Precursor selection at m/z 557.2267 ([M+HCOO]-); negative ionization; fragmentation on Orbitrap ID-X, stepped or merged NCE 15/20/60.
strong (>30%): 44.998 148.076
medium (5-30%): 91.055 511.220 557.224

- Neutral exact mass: 512.2287
- Identify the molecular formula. C29H31F3N2O3
- Unsaturation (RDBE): 14
- Tentative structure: c1cc(C(F)(F)F)ccc1CCC1c2cc(OC)c(OC)cc2CCN1C(C(=O)NC)c1ccccc1
- What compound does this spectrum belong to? Almorexant
